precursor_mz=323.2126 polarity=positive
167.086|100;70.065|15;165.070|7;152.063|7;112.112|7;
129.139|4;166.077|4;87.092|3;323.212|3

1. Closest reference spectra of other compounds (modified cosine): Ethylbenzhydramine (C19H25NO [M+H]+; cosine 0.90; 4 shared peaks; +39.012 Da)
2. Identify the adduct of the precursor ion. [M+H]+
3. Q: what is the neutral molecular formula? C21H26N2O
4. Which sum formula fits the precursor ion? C21H27N2O+
5. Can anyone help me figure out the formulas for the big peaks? 167.086 C13H11+, 165.070 C13H9+, 70.065 C4H8N+
6. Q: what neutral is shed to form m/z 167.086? C8H16N2O
7. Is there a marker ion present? 70.065 = pyrrolinium (proline/pyrrolidine immonium)
8. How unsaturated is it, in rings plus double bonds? 10
9. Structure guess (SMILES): CC(C)N1CCC(NC(=O)C(c2ccccc2)c2ccccc2)C1
10. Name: 2,2-diphenyl-N-[1-(propan-2-yl)pyrrolidin-3-yl]acetamide
11. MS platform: Bruker timsTOF Pro 2
12. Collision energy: 40 eV
13. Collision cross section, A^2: 181.8
